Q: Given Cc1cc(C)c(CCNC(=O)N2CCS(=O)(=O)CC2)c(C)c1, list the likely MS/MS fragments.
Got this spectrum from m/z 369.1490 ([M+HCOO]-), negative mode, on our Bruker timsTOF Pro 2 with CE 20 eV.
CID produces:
323.1435=100.0(C16H23N2O3S-) 134.0282=44.6(C4H8NO2S-) 231.1497=13.8(C14H19N2O-) 259.1811=4.7(C16H23N2O-) 205.1347=3.9(C12H17N2O-)
CCS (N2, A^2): 188.6
